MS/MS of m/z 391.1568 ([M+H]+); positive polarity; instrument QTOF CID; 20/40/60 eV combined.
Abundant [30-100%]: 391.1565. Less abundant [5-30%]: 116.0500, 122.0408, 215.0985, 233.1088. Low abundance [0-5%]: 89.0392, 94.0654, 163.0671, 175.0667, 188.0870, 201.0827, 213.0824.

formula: C22H19FN4O2
groups: amide; nitrile; benzene ring; pyrazole; aryl fluoride
smiles: C(=O)(NCc1cccc(C#N)c1)C1CCOC1c1cnn(-c2ccccc2F)c1
